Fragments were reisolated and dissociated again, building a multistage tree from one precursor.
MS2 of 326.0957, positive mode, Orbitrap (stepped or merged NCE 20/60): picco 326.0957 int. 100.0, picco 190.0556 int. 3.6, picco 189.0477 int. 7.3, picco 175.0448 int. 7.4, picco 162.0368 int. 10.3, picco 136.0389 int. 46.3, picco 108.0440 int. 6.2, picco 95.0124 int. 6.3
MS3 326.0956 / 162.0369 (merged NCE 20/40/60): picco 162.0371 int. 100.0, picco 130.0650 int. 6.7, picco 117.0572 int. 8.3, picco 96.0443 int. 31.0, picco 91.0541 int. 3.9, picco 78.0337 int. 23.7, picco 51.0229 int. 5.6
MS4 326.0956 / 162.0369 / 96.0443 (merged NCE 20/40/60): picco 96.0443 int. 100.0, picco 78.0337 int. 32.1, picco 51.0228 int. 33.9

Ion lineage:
C17H16N3O2S+, minus C8H8N2O2 gives C9H8NS+
1. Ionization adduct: [M+H]+
2. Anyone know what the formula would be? C17H15N3O2S
3. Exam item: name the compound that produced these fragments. 6-methoxy-N-((2-(thiophen-2-yl)pyridin-4-yl)methyl)nicotinamide
4. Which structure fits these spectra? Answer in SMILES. s1cccc1-c1cc(CNC(=O)c2ccc(OC)nc2)ccn1
